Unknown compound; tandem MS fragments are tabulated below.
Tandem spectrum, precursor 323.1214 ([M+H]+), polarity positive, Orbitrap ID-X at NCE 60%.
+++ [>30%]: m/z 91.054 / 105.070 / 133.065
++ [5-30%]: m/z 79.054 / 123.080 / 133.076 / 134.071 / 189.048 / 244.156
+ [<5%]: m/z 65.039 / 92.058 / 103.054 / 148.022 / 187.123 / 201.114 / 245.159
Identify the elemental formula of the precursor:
C19H19N2OS+
Molecular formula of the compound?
C19H18N2OS
How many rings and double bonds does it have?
12
Deduced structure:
O=C(Nc1ccc(-c2csc(C)n2)cc1)c1ccc(C)c(C)c1
